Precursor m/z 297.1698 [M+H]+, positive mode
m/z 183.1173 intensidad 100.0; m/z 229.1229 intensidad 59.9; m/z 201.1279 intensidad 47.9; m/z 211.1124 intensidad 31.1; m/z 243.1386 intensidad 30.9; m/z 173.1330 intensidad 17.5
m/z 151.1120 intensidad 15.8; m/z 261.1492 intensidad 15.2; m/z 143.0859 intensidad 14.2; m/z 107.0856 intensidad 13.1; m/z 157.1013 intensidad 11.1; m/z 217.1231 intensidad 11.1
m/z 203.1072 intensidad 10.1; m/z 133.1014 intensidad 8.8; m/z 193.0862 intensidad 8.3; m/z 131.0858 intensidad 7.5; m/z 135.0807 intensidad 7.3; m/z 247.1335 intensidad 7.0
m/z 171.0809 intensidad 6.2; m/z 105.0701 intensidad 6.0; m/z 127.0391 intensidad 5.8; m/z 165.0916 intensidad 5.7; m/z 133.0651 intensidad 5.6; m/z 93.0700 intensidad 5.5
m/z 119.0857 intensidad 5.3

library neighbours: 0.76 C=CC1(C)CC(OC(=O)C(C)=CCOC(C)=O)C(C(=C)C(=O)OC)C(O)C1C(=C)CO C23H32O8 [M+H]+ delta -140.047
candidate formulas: C16H24O5 (+0.5 ppm), C14H26F2O2S (+1.2 ppm), C9H24N6O3S (-1.8 ppm), C13H25FO6 (-3.4 ppm), C9H22ClFN8 (-5.0 ppm); 11 CHNOPSFCl formulas within 5 ppm
formula: C16H24O5
fragments: 229.1229 C15H17O2+, 201.1279 C14H17O+, 183.1173 C14H15+
name: METHYL 2-[4-ETHENYL-2,6-DIHYDROXY-3-(3-HYDROXYPROP-1-EN-2-YL)-4-METHYLCYCLOHEXYL]PROP-2-ENOATE
smiles: C=CC1(C)CC(O)C(C(=C)C(=O)OC)C(O)C1C(=C)CO
reported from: Centaurea aspera
instrument: Orbitrap ID-X
collision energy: NCE 15%
